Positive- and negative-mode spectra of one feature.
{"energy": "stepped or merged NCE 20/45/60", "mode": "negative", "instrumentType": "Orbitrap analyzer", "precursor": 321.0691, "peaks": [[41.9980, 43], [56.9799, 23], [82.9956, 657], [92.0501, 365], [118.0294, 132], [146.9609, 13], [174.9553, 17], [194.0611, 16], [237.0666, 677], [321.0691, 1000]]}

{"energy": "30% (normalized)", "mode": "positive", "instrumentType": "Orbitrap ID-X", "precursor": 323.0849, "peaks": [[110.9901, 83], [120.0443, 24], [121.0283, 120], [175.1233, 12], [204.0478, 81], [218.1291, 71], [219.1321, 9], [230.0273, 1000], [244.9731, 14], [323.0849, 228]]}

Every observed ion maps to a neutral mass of 322.0764 from 321.0691 as [M-H]-; 322.0776 from 323.0849 as [M+H]+.
Which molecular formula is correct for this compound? C18H14N2O2S
Can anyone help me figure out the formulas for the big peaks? from the [M-H]- precursor, 237.0666 C14H9N2O2-; 118.0294 C7H4NO-; 92.0501 C6H6N-; 82.9956 C4H3S-; 41.9980 CNO-
Candidate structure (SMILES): O=C(Nc1ccccc1)c1ccc(NC(=O)c2cccs2)cc1
